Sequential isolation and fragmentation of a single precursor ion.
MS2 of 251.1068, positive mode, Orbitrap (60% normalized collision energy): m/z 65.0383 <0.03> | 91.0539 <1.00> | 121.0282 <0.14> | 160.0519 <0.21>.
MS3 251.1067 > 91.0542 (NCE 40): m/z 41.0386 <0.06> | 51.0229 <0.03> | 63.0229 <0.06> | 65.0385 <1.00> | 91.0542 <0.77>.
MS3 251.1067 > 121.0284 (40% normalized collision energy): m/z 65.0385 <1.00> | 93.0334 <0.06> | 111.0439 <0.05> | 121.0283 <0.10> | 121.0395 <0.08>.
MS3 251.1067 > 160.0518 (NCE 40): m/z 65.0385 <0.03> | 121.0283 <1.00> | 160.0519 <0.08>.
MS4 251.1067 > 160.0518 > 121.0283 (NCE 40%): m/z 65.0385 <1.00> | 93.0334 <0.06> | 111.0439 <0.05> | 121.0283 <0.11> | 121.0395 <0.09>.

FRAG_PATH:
C17H15O2+ -(C10H8O2)-> C7H7+
C17H15O2+ -(C7H7)-> C10H8O2+ -(C3H3)-> C7H5O2+
Adduct	[M+H]+
Formula	C17H14O2
Np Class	Polyketides; Chromanes; Chromones
Smiles	O=c1cc(CCc2ccccc2)oc2ccccc12
Name	2-(2-Phenylethyl)chromone
Main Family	Thymelaeaceae
